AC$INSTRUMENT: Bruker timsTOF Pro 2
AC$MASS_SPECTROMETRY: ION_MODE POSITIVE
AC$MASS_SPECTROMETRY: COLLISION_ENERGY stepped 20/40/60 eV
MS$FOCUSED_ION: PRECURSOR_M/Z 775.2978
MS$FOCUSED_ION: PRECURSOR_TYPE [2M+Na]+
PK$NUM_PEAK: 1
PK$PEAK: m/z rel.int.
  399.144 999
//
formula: C21H20N4O3
